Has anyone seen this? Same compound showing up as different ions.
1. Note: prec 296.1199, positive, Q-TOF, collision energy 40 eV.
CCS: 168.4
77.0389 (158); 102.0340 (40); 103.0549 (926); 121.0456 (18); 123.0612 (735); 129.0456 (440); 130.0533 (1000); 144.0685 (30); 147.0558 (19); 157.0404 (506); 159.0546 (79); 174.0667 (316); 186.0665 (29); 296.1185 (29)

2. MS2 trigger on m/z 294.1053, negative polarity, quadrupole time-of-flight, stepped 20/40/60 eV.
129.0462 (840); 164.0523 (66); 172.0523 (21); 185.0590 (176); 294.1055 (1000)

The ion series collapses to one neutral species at 295.1126 from 296.1199 as [M+H]+; 295.1126 from 294.1053 as [M-H]-.
Q: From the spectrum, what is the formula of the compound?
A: C17H14FN3O
Q: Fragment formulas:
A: from the [M+H]+ precursor, 174.0667 C9H8N3O+, 159.0546 C9H7N2O+, 157.0404 C9H5N2O+, 123.0612 C8H8F+, 77.0389 C6H5+
Q: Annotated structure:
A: O=C(NCCc1ccc(F)cc1)c1ccc2nccnc2c1
